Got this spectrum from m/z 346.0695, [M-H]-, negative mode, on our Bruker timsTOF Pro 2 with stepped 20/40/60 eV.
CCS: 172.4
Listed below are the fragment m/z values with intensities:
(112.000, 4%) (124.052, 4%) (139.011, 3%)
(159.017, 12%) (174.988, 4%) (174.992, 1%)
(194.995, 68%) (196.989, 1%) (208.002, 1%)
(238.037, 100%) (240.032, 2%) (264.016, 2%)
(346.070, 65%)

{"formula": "C13H13ClF3N5O", "smiles": "O=C(Cn1cccn1)NCCNc1ncc(C(F)(F)F)cc1Cl"}
